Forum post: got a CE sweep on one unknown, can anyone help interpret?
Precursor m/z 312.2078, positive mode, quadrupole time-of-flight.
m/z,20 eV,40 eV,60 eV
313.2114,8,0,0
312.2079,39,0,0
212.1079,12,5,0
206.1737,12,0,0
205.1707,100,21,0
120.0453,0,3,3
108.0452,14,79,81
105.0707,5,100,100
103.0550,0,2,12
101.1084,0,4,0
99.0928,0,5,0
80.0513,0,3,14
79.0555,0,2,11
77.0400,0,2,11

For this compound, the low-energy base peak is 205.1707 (C13H21N2+) and the high-energy base peak is 105.0707 (C8H9+).
- How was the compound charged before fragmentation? [M+H]+
- Based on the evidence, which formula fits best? C19H25N3O
- What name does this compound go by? 1-(4-methyl-1H-pyrrole-3-carbonyl)-4-[(4-methylphenyl)methyl]-1,4-diazepane
- Suggested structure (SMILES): C(c1ccc(C)cc1)N1CCCN(C(=O)c2c[nH]cc2C)CC1
